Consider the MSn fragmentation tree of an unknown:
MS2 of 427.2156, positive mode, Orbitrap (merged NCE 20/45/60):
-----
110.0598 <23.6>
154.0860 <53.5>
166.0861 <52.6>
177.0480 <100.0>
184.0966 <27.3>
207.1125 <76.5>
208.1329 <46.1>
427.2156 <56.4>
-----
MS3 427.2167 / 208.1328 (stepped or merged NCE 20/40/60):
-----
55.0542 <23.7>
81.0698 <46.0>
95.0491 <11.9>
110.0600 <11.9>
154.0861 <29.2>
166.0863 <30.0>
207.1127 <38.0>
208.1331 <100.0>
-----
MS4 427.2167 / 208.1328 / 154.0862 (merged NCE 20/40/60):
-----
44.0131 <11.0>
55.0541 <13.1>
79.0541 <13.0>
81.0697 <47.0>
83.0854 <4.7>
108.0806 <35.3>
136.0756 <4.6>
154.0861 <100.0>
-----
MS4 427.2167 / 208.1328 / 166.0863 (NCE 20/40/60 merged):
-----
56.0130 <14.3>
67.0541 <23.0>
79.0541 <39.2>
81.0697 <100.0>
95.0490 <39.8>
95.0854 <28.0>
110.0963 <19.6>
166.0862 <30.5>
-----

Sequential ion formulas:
C23H31N4O2S+, minus C11H13N3S gives C12H18NO2+, minus C4H6 gives C8H12NO2+
C23H31N4O2S+, minus C11H13N3S gives C12H18NO2+, minus C3H6 gives C9H12NO2+
Determine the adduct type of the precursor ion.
[M+H]+
So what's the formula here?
C23H30N4O2S
What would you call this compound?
Perospirone
Molecular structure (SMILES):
O=C1C2CCCCC2C(=O)N1CCCCN1CCN(c2nsc3ccccc23)CC1
